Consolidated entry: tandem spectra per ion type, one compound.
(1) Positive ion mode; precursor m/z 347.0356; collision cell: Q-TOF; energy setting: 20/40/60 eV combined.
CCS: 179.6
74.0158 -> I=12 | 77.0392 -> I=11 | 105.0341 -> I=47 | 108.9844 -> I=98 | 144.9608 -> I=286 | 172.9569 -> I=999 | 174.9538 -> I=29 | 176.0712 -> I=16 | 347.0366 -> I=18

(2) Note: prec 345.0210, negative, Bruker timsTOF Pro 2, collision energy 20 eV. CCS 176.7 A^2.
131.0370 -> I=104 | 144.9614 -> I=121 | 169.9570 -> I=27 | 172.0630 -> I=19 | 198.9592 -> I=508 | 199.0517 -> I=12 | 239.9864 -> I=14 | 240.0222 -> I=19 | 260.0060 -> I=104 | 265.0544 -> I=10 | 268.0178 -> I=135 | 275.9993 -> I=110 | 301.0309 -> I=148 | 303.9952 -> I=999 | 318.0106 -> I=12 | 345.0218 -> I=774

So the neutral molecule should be 346.0283 from 347.0356 as [M+H]+, 346.0283 from 345.0210 as [M-H]-.
formula: C17H12Cl2N2O2
fragments: from the [M-H]- precursor, 301.0309 C16H11Cl2N2-, 144.9614 C6H3Cl2-
smiles: c1(C)noc(-c2ccccc2)c1NC(=O)c1ccc(Cl)cc1Cl
